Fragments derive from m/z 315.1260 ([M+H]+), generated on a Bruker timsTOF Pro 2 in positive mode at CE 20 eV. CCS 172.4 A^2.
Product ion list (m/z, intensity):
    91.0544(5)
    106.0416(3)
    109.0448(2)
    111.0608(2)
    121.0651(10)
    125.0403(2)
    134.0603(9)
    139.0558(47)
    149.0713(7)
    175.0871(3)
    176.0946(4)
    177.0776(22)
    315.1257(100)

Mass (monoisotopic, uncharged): 314.1179
Assign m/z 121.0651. C8H9O+
Determine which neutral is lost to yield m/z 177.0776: C8H7FO
Best-fit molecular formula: C16H15FN4O2
What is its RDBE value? 11
Q: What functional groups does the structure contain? methoxy, benzene ring, aryl fluoride
What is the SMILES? COc1cccc(-c2nnn(CCOc3ccccc3F)n2)c1
